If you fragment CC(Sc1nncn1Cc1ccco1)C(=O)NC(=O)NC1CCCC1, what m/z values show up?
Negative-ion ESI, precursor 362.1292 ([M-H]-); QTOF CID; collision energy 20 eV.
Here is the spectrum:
mz,intensity,formula
251.0612,92,C10H11N4O2S-
234.0350,40,C10H8N3O2S-
180.0235,56,C7H6N3OS-
171.0344,100,C5H7N4OS-
154.0078,47,C5H4N3OS-
102.0026,17,C3H4NOS-
96.0463,40,C5H6NO-
